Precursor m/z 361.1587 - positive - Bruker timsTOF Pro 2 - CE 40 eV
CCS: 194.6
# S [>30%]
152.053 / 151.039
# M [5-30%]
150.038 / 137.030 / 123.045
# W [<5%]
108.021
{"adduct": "[M+H]+", "neutral_mass": "360.1508", "precursor_ion": "C19H25N2O3S+", "fragments": "152.053 C8H10NS+; 151.039 C8H7O3+; 150.038 C8H8NS+", "formula": "C19H24N2O3S", "rdbe": "9", "groups": "amide; methoxy; benzene ring; thiazole", "smiles": "COc1cc(C(=O)NC(c2nc(C)cs2)C2CC2)ccc1OC(C)C"}
